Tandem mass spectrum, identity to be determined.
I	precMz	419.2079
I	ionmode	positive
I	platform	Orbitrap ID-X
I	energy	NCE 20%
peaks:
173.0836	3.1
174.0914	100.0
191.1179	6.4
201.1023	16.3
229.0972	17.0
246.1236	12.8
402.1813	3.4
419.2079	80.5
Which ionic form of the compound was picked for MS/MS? [M+H]+. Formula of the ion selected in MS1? C24H27N4O3+. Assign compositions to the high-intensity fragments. 246.1236 C13H16N3O2+; 229.0972 C13H13N2O2+; 201.1023 C12H13N2O+; 191.1179 C11H15N2O+; 174.0914 C11H12NO+. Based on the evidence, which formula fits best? C24H26N4O3. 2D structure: COc1ccc(-c2n[nH]c(C)c2CC(=O)NCCc2c[nH]c3ccc(OC)cc23)cc1.
